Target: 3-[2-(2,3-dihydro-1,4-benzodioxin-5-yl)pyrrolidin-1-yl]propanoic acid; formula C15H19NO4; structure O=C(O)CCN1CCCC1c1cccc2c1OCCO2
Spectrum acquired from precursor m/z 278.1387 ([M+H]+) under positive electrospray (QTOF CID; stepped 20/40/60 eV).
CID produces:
77.0387 6 C6H5+
90.0467 5 C7H6+
91.0544 13 C7H7+
103.0547 4 C8H7+
105.0702 10 C8H9+
115.0546 20 C9H7+
117.0702 23 C9H9+
118.0416 17 C8H6O+
127.0546 6 C10H7+
128.0648 7
129.0701 5 C10H9+
131.0494 5 C9H7O+
133.0653 9 C9H9O+
145.0650 12 C10H9O+
149.0601 17 C9H9O2+
163.0761 4 C10H11O2+
174.0680 24 C11H10O2+
189.0916 100 C12H13O2+
218.1176 5 C13H16NO2+
278.1392 99 C15H20NO4+
